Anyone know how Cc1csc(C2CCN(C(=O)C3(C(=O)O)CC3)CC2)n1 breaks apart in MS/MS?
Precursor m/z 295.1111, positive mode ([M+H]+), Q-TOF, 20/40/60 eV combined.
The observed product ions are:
**High** 295.112 251.122 183.096
**Mid** 277.101 209.075 181.080 166.069 113.025
Ion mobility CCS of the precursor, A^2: 160.0
